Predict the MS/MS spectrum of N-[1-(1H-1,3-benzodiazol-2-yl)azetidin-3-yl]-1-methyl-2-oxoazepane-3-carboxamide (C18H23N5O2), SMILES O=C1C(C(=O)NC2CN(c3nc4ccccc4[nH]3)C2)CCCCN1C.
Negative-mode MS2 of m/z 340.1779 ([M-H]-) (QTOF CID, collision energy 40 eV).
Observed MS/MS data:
major (30-100%): [144.057 [C8H6N3-]]
moderate (5-30%): [126.092 [C7H12NO-] 142.042 [C8H4N3-] 213.079 [C11H9N4O-]]
minor (0-5%): [117.045 [C7H5N2-]]
